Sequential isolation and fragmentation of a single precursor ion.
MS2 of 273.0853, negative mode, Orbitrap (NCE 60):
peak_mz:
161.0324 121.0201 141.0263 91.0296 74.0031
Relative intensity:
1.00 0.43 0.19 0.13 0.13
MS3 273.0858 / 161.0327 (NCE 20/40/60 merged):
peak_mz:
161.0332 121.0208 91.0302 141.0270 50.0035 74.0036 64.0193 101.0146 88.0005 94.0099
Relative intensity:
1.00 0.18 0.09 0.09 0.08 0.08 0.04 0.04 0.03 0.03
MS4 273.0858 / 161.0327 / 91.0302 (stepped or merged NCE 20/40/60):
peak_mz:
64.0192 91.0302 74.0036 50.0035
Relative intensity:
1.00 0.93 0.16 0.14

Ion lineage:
C12H12F3N2O2-, minus C6H8O2 gives C6H4F3N2-, minus CHF3 gives C5H3N2-
{"adduct": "[M-H]-", "formula": "C12H13F3N2O2", "smiles": "N1(c2ncccc2C(F)(F)F)CC(C)C(C(=O)O)C1"}
